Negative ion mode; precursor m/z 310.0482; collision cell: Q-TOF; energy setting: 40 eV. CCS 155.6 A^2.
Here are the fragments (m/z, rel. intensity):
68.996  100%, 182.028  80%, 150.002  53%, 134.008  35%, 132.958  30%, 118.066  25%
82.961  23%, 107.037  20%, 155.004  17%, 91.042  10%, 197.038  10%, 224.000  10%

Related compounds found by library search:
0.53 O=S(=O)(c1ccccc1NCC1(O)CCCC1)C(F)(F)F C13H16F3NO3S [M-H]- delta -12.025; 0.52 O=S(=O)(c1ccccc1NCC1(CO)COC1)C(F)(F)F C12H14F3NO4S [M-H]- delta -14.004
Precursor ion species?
[M-H]-
Which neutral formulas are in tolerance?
C11H16F2NO3PS (-0.6 ppm), C10H12F3N3O3S (+1.1 ppm), C7H10F5N3O5 (+4.5 ppm); 67 CHNOPSFCl formulas within 10 ppm
Based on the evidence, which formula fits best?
C10H12F3N3O3S
Main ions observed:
182.028 C8H8NO2S-; 150.002 C7H4NOS-; 132.958 CF3O2S-; 118.066 C8H8N-; 68.996 CF3-
Any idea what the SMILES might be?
NC(=O)NCCNc1ccccc1S(=O)(=O)C(F)(F)F
